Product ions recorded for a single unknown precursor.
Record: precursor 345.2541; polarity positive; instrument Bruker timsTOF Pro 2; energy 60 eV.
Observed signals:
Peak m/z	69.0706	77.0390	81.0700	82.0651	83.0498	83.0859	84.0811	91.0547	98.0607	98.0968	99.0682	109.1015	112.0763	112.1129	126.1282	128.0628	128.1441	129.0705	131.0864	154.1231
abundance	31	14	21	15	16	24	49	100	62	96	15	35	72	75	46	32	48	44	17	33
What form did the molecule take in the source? [M+H]+
Candidate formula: C21H32N2O2
What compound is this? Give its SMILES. CC(C)CC1CCN(C(=O)NCC2(c3ccccc3)CCOCC2)C1
